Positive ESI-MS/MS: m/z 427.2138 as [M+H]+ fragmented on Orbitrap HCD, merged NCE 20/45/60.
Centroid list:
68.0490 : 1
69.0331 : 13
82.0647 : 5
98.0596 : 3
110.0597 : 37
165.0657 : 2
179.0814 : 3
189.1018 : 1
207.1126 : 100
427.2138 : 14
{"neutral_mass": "426.2067", "formula": "C23H27FN4O3", "class": "Pyridopyrimidines", "groups": "alcohol, tertiary amine, benzene ring, piperidine, pyrimidine, aryl fluoride", "smiles": "n12c(nc(C)c(CCN3CCC(c4noc5cc(F)ccc45)CC3)c1=O)C(O)CCC2", "name": "Paliperidone"}
